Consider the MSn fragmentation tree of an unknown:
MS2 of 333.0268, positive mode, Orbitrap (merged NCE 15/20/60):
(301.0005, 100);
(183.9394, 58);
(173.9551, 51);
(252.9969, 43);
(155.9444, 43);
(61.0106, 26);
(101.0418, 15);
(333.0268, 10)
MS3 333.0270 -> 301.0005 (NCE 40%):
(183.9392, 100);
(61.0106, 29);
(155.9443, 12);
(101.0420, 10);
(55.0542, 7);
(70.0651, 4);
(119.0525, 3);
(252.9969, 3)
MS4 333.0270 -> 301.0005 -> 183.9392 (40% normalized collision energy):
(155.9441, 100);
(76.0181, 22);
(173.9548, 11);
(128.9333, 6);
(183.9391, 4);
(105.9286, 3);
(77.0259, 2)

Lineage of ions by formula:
C12H18BrN2O2S+ -(CH4O)-> C11H14BrN2OS+ -(C5H11NS)-> C6H3BrNO+
Precursor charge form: [M+H]+
Anyone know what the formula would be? C12H17BrN2O2S
SMILES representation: COC(CCSC)CNC(=O)c1cncc(Br)c1
